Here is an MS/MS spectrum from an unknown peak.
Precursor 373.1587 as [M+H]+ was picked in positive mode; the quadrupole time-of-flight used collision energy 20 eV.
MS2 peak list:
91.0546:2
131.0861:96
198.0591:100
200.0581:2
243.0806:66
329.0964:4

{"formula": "C20H24N2O3S", "smiles": "Cc1ccc(S(C)(=O)=O)cc1NCC(=O)NC1CCCc2ccccc21"}
